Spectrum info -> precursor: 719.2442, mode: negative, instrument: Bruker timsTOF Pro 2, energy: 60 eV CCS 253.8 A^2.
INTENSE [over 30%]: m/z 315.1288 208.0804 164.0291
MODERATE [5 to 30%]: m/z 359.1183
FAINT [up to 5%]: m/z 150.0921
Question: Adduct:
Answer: [2M-H]-
Question: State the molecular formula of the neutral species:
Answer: C17H20N4O3S
Question: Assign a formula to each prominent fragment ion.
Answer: 359.1183 C17H19N4O3S-; 315.1288 C16H19N4OS-; 164.0291 C7H6N3S-
Question: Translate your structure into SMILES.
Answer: Cn1cc(-c2ncc(C(=O)N3C(C(=O)O)CC4CCCCC43)s2)cn1
